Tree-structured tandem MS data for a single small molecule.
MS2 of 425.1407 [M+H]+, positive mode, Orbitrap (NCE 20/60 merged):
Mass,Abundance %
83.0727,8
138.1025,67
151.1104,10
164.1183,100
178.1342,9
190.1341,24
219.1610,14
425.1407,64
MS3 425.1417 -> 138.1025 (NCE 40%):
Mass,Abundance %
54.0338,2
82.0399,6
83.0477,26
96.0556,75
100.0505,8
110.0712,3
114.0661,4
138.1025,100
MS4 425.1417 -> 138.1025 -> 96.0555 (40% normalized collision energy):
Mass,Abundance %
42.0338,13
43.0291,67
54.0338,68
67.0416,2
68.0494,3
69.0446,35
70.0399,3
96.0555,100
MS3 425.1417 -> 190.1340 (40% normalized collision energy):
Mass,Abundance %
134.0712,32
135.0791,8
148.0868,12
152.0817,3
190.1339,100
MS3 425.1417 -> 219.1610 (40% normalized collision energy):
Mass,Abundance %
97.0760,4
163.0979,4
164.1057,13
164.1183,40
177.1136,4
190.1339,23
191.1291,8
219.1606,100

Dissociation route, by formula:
C19H26ClN4O3S+ -(C12H14ClNO3S)-> C7H12N3+ -(C3H6)-> C4H6N3+
C19H26ClN4O3S+ -(C8H10ClNO3S)-> C11H16N3+
C19H26ClN4O3S+ -(C7H7ClO3S)-> C12H19N4+
1. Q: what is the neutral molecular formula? C19H25ClN4O3S
2. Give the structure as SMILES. COc1ccc(S(=O)(=O)N2CCCC(c3nnc4n3CCCCC4)C2)cc1Cl
